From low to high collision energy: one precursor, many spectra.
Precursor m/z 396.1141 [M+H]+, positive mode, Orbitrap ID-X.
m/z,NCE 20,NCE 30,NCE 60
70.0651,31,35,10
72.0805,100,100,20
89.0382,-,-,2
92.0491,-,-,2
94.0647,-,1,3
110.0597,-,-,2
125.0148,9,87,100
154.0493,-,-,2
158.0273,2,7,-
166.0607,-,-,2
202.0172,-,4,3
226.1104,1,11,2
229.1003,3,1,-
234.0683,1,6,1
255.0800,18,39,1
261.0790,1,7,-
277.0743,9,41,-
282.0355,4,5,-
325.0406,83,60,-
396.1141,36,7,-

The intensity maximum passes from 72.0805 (C4H10N+) at low energy to 125.0148 (C7H6Cl+) at high energy.
Fragments: 325.0406 C14H14ClN2O3S+, 255.0800 C11H15N2O3S+, 125.0148 C7H6Cl+, 72.0805 C4H10N+, 70.0651 C4H8N+
Formula: C18H22ClN3O3S
Smiles: Cc1[nH]c(C(=O)NCc2ccccc2Cl)c(C)c1S(=O)(=O)N1CCCC1
Name: N-[(2-CHLOROPHENYL)METHYL]-3,5-DIMETHYL-4-(PYRROLIDINE-1-SULFONYL)-1H-PYRROLE-2-CARBOXAMIDE
